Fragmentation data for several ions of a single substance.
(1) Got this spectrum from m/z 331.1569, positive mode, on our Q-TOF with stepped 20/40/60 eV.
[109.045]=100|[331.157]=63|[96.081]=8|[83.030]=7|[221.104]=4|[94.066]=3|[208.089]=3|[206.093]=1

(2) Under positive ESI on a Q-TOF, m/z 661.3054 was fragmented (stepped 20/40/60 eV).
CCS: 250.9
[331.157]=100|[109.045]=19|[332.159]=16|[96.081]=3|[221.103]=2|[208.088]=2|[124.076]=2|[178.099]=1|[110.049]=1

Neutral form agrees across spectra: 330.1496 from 331.1569 as [M+H]+; 330.1491 from 661.3054 as [2M+H]+.
What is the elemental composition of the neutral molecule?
C17H19FN4O2
Fragment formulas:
from the [M+H]+ precursor, 221.104 C10H13N4O2+, 208.089 C10H11FN3O+, 109.045 C7H6F+, 96.081 C6H10N+, 94.066 C6H8N+
Any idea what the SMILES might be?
O=C(Cc1noc(C23CCC2CNC3)n1)NCc1ccccc1F
Compound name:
rac-2-{5-[(1R,5R)-3-azabicyclo[3.2.0]heptan-1-yl]-1,2,4-oxadiazol-3-yl}-N-[(2-fluorophenyl)methyl]acetamide
